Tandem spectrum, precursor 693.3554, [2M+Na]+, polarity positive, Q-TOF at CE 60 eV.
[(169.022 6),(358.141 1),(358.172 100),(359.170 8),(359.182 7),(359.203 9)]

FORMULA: C15H24F3N3O2
SMILES: NC(=O)CC1CCCCN1C(=O)CN1CCC(C(F)(F)F)CC1
